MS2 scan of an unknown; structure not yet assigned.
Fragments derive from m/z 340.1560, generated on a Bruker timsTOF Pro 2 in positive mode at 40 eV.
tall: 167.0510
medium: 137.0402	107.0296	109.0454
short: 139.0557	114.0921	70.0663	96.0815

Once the [M+H]+ adduct is accounted for, M = 340.1560 - 1.0073 = 339.1487 Da.
Taking C17H22FNO5 from the 46 candidates at 10 ppm (+1.5 ppm error, RDBE 7).
Identify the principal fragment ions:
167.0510 C9H8FO2+, loss of C8H15NO3
139.0557 C8H8FO+, loss of C9H15NO4
137.0402 C8H6FO+, loss of C9H17NO4
114.0921 C6H12NO+, loss of C11H11FO4
109.0454 C7H6F+, loss of C10H17NO5; fluorobenzyl
107.0296 C7H4F+, loss of C10H19NO5
Assign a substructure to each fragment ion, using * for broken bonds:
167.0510 *C(=O)c1ccc(F)c(COC)c1
139.0557 *c1ccc(F)c(COC)c1
137.0402 *c1ccc(F)c(COC)c1
114.0921 *CN(*)CC1CCCO1
Output: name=3-{1-[4-fluoro-3-(methoxymethyl)phenyl]-N-[(oxolan-2-yl)methyl]formamido}propanoic acid; formula=C17H22FNO5; smiles=COCc1cc(C(=O)N(CCC(=O)O)CC2CCCO2)ccc1F
